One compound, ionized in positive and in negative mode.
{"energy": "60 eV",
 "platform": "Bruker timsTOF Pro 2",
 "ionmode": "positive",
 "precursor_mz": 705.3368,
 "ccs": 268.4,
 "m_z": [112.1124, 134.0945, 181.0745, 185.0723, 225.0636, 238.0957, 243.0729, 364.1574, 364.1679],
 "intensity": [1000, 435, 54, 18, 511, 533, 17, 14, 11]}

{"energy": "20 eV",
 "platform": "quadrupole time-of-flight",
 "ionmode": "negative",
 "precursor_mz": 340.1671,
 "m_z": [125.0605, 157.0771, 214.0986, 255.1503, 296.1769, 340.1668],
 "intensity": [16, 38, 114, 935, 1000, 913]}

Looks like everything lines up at 341.1738 from 705.3368 as [2M+Na]+, 341.1744 from 340.1671 as [M-H]- neutral.
Based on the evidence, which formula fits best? C19H23N3O3. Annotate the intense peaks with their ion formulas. from the [M-H]- precursor, 296.1769 C18H22N3O-, 214.0986 C12H12N3O-, 157.0771 C10H9N2-. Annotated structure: Cc1nn(-c2ccccc2)cc1C(=O)N(C)C1(C(=O)O)CCCCC1.
